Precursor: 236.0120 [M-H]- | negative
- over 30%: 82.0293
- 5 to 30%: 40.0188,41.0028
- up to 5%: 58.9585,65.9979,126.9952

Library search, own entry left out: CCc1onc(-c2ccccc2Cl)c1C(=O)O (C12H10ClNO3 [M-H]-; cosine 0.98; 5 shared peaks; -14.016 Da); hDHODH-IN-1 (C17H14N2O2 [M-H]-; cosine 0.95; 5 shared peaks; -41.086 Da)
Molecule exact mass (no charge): 237.0193
Possible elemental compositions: C11H8ClNO3 (0.0 ppm), C9H10ClF2NS (+0.9 ppm), C6H5F2N3O5 (-1.9 ppm), C8H9ClFNO4 (-4.8 ppm); 13 CHNOPSFCl formulas within 5 ppm
What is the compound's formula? C11H8ClNO3
What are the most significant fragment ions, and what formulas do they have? 82.0293 C4H4NO-
Elucidated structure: Cc1onc(-c2ccccc2Cl)c1C(=O)O
Which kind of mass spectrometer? Orbitrap ID-X
Which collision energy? NCE 60%
